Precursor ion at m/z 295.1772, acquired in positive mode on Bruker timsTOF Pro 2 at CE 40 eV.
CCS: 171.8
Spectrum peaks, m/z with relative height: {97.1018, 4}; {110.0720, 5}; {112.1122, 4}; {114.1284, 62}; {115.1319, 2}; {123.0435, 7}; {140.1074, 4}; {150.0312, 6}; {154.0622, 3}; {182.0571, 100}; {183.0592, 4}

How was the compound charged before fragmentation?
[M+H]+
What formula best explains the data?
C14H22N4O3
Which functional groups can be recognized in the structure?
ester, methoxy, urea, pyrazole, long alkyl chain
SMILES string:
C1CCCN(C(=O)Nc2cc(C(=O)OC)n(C)n2)CCC1
